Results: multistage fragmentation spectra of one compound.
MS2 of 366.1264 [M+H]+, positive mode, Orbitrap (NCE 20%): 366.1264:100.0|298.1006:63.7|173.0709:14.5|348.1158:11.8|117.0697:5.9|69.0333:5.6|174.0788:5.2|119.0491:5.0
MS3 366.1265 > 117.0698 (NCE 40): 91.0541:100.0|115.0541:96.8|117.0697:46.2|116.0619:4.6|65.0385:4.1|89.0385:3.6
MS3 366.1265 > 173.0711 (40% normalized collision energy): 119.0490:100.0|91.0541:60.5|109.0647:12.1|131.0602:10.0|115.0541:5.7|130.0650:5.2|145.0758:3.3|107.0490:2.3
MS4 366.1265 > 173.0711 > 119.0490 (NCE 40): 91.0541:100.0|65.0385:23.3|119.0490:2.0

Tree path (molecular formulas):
C20H20N3O2S+ -(C10H11NOS)-> C10H9N2O+ -(C2H2N2)-> C8H7O+
1. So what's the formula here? C20H19N3O2S
2. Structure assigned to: N-[4-({[5-(2-METHYLPHENYL)-1,3,4-OXADIAZOL-2-YL]METHYL}SULFANYL)PHENYL]CYCLOPROPANECARBOXAMIDE
3. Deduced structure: Cc1ccccc1-c1nnc(CSc2ccc(NC(=O)C3CC3)cc2)o1
